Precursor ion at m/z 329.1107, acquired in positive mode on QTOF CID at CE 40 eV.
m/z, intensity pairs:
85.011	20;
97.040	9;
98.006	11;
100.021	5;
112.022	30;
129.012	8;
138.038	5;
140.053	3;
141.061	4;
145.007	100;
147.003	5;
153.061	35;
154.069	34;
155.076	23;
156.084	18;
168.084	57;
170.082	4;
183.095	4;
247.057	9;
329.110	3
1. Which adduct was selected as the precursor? [M+H]+
2. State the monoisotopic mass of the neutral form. 328.1028
3. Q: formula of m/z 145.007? C4H5N2O2S+
4. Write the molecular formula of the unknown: C13H20N4O2S2
5. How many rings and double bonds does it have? 6
6. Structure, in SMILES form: Cn1cc(S(=O)(=O)NCCc2csc(C(C)(C)C)n2)cn1
